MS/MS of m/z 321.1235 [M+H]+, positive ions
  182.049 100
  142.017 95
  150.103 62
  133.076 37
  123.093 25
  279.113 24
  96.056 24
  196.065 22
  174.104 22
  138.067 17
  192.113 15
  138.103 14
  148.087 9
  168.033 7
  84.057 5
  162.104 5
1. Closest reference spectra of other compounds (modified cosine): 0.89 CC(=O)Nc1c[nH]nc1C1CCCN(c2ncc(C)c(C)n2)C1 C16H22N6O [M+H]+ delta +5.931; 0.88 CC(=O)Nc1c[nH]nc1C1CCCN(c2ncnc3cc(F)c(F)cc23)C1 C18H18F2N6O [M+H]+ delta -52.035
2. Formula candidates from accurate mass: C14H17ClN6O (+3.1 ppm), C14H16F4N2O2 (+4.5 ppm), C9H17FN8O2S (-5.3 ppm), C11H23ClF2N2O2S (+7.9 ppm); 59 CHNOPSFCl formulas within 10 ppm
3. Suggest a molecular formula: C14H17ClN6O
4. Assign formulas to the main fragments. 182.049 C8H9ClN3+, 150.103 C8H12N3+, 142.017 C5H5ClN3+, 133.076 C8H9N2+, 123.093 C7H11N2+
5. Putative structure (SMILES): CC(=O)Nc1c[nH]nc1C1CCCN(c2ncc(Cl)cn2)C1
6. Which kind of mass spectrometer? Bruker timsTOF Pro 2
7. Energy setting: 40 eV
8. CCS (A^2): 166.4
